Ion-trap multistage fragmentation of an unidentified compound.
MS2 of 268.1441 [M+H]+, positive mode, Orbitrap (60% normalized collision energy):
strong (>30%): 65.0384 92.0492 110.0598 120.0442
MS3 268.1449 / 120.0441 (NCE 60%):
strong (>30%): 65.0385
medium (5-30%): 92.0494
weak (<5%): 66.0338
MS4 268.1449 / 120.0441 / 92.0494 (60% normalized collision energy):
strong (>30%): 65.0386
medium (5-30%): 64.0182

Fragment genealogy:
C16H18N3O+, minus C9H12N2 gives C7H6NO+, minus CO gives C6H6N+
{"formula": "C16H17N3O", "smiles": "c1ccc2c(c1)C(N)C(NC(=O)c1cncc(C)c1)C2", "name": "N-[(1R,2R)-1-amino-2,3-dihydro-1H-inden-2-yl]-5-methylpyridine-3-carboxamide"}
